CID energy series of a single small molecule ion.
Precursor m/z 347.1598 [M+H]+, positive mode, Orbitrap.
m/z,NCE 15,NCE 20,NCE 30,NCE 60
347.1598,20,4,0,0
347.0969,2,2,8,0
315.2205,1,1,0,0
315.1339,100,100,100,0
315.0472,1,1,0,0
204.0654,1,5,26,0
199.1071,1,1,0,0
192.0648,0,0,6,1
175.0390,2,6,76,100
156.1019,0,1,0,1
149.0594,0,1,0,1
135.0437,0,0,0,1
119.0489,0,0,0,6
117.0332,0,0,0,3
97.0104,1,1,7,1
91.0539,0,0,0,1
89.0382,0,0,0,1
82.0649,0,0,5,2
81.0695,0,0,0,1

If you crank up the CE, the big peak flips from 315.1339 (C17H19N2O4+) to 175.0390 (C10H7O3+).
{"fragments": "315.1339 C17H19N2O4+; 204.0654 C11H10NO3+; 175.0390 C10H7O3+", "formula": "C18H22N2O5", "smiles": "COC(=O)N1CCC(CNC(=O)c2cc3cccc(OC)c3o2)CC1"}
